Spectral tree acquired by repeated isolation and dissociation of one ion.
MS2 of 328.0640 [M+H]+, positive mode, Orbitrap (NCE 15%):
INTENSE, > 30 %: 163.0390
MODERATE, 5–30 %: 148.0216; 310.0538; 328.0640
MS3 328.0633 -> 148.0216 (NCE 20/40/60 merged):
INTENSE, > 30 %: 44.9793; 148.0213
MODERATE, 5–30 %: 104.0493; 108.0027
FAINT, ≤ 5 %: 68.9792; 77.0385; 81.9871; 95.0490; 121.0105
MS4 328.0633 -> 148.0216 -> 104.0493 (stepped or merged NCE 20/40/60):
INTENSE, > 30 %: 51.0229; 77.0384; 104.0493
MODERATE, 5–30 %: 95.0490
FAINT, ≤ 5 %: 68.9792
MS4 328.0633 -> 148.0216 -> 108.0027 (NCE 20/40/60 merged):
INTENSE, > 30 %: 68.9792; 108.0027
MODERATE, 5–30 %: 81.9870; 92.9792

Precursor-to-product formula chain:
C17H14NO4S+ -(C9H8O4)-> C8H6NS+ -(CS)-> C7H6N+
C17H14NO4S+ -(C9H8O4)-> C8H6NS+ -(C2H2N)-> C6H4S+
FORMULA: C17H13NO4S
SMILES: O=C(OCc1nc2ccccc2s1)c1ccc2c(c1)OCCO2
